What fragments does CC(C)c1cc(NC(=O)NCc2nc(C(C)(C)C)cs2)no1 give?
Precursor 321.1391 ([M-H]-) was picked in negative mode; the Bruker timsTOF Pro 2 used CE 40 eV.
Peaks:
m/z	INTENSITY	Annotation
110.0614	354	C6H8NO-
124.0629	29	C6H8N2O-
125.0301	206	C6H7NS-
125.0715	197	C6H9N2O-
140.0541	999	C7H10NS-
167.0701	257	C7H9N3O2-
CCS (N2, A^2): 193.5
